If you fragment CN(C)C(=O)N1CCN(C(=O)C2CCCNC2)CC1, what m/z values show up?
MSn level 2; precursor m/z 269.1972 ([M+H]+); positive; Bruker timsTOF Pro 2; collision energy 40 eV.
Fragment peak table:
72.0453:44[C3H6NO+] 82.0655:24[C5H8N+] 84.0807:965[C5H10N+] 85.0764:80[C4H9N2+] 86.0967:49[C5H12N+] 111.0660:34 112.0761:123[C6H10NO+] 113.0715:999[C5H9N2O+] 126.0899:32 127.0873:44[C6H11N2O+] 138.0914:30[C8H12NO+] 153.1034:27[C8H13N2O+] 158.1292:460[C7H16N3O+] 170.1300:34[C8H16N3O+] 238.1567:41[C12H20N3O2+] 240.1713:76[C12H22N3O2+]
